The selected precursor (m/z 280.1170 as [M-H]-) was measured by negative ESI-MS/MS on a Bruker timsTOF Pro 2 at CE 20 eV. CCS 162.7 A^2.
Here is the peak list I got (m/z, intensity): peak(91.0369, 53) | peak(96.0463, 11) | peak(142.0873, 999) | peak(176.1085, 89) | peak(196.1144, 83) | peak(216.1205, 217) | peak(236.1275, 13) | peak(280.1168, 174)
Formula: C12H18F3NO3
Smiles: CC(CC(=O)N1CCCCC1CC(=O)O)C(F)(F)F
Name: 2-[1-(4,4,4-trifluoro-3-methylbutanoyl)piperidin-2-yl]acetic acid
